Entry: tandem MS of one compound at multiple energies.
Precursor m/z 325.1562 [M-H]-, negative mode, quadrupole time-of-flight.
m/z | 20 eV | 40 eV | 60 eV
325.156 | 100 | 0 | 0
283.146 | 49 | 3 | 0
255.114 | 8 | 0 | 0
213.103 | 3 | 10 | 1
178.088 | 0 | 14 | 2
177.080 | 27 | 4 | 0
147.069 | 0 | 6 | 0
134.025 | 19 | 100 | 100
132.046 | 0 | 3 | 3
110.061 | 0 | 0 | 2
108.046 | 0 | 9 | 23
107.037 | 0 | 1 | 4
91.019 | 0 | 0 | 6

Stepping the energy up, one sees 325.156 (C19H21N2O3-) lose its lead to 134.025 (C7H4NO2-).
Main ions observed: 283.146 C17H19N2O2-, 178.088 C10H12NO2-, 177.080 C10H11NO2-, 134.025 C7H4NO2-, 108.046 C6H6NO-
Candidate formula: C19H22N2O3
What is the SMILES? CC(=O)Nc1cccc(COc2cccc(NC(=O)C(C)C)c2)c1
